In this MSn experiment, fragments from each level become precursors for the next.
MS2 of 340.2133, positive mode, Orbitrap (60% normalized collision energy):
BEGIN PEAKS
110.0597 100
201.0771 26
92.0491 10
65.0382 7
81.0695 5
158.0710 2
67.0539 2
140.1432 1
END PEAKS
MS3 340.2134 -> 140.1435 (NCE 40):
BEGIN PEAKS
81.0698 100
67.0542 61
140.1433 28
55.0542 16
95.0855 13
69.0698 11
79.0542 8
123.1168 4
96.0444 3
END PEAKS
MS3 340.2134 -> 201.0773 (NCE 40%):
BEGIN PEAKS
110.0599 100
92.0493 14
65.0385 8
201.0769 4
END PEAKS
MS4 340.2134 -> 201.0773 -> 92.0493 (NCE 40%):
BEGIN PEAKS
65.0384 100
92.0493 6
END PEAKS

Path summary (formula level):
C19H26N5O+ -(C10H8N4O)-> C9H18N+
C19H26N5O+ -(C9H17N)-> C10H9N4O+ -(C4H3N3O)-> C6H6N+
Which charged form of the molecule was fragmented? [M+H]+
Which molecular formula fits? C19H25N5O
Best-matching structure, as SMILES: c1c(NC(=O)N2CCC(C)C3(CCC3)C2)cnn1Cc1ccccn1
